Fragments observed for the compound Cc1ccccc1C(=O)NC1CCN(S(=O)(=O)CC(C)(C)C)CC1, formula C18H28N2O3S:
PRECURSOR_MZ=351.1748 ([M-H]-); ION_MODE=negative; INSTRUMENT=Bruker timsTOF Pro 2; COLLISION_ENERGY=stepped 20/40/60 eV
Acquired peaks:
over 30% at m/z 351.176 / 217.134.
5 to 30% at m/z 91.055.
up to 5% at m/z 135.049 / 135.047 / 133.064.
Collision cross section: 188.9
